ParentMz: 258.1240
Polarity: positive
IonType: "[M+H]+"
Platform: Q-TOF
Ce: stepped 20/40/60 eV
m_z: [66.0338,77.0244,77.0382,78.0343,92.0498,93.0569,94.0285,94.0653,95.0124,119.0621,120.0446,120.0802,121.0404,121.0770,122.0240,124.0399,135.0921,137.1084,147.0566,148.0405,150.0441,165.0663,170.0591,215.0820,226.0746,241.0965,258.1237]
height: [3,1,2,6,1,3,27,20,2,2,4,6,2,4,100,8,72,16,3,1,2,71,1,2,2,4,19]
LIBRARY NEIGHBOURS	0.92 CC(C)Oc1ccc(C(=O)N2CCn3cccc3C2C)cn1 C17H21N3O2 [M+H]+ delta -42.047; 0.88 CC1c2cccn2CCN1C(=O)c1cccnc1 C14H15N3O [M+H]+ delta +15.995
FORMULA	C14H15N3O2
SMILES	Oc1ccc(C(=O)N2CCn3cccc3C2C)cn1
